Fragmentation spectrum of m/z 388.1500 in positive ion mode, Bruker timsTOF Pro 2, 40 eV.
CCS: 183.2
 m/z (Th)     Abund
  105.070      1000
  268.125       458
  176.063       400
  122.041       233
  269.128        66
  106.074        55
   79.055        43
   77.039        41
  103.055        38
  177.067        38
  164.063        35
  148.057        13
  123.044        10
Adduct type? [M+H]+
Formulas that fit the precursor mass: C13H22N7O5P (+1.9 ppm), C20H22FN3O2S (+2.7 ppm), C15H17N9O4 (+6.1 ppm), C13H27FN3O5PS (+8.8 ppm); 109 CHNOPSFCl formulas within 10 ppm
What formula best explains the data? C20H22FN3O2S
Molecular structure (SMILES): Cc1ccccc1CS(=O)(=O)c1nnc(-c2ccccc2F)n1CC(C)C
